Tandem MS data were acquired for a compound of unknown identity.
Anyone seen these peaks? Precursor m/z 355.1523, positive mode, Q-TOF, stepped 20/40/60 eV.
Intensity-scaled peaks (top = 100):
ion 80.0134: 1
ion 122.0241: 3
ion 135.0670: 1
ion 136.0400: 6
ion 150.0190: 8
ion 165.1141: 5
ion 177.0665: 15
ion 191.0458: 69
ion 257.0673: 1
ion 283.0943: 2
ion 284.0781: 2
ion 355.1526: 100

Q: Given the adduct [M+H]+, what is the neutral mass? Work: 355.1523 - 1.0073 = 354.1450 Da.
Formula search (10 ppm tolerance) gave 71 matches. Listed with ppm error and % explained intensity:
C15H23N4O4P -1.9 ppm, 99%
C16H23ClN4O3 -2.4 ppm, 99%
C17H18N6O3 +2.8 ppm, 100%
C12H19ClN10O +5.2 ppm, 100%
Fragment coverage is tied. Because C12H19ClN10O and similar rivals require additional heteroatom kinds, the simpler C17H18N6O3 is chosen (+2.8 ppm; RDBE 12).
Explained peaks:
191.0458 C9H7N2O3+, loss of C8H12N4
165.1141 C8H13N4+, loss of C9H6N2O3
Structure: Cc1oc2ncn(C)c(=O)c2c1C(=O)Nc1cncnc1N1CCCC1 (C17H18N6O3).
